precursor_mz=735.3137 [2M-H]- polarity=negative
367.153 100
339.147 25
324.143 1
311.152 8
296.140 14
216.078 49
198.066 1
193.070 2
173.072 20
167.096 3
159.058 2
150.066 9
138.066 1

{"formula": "C18H20N6O3", "name": "5-{1-[3-(3-methoxyphenyl)-1H-pyrazole-5-carbonyl]piperidin-3-yl}-2,3-dihydro-1H-1,2,4-triazol-3-one", "smiles": "COc1cccc(-c2cc(C(=O)N3CCCC(c4nc(=O)[nH][nH]4)C3)[nH]n2)c1", "instrument": "Bruker timsTOF Pro 2", "collision_energy": "60 eV", "ccs": "262.7"}
